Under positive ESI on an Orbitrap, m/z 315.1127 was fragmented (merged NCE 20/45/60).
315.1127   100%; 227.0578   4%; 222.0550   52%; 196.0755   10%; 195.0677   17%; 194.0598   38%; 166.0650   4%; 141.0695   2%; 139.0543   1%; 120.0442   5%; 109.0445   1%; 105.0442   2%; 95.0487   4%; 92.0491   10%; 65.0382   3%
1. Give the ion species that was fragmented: [M+H]+
2. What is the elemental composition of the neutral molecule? C20H14N2O2
3. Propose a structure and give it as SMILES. O=C(Nc1ccccc1)c1ccc(-c2nc3ccccc3o2)cc1
4. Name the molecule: 4-(1,3-benzoxazol-2-yl)-N-phenylbenzamide
